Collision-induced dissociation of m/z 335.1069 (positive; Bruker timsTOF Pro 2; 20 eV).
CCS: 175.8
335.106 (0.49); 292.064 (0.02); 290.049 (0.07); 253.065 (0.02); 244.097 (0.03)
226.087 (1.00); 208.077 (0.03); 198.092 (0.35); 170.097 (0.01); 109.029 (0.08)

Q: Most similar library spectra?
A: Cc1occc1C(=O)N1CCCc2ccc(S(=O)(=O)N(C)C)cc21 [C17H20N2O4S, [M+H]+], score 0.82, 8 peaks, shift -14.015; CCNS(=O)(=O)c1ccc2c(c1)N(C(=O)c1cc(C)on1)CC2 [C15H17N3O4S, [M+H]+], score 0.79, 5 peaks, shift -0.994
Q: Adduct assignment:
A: [M+H]+
Q: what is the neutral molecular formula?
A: C16H18N2O4S
Q: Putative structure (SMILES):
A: c1coc(C)c1C(=O)N1CCc2ccc(S(=O)(=O)NCC)cc21
